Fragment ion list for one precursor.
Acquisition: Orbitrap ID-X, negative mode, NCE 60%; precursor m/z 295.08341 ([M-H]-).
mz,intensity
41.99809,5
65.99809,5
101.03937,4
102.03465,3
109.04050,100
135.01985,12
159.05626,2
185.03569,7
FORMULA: C15H12N4O3
GROUPS: amide, benzene ring, pyridine
SMILES: O=C(Cc1n[nH]c(=O)c2ccccc12)Nc1ccc[nH]c1=O
